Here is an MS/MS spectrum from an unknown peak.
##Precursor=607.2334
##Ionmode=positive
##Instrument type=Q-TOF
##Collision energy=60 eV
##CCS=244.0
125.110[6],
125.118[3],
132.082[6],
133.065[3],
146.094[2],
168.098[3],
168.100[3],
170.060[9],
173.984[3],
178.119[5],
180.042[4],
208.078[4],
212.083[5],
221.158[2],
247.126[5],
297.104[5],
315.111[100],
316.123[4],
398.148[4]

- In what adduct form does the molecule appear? [2M+Na]+
- Proposed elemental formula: C15H17FN2O3
- 2D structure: C12CCCCC1CC(C(=O)O)N2C(=O)c1cncc(F)c1
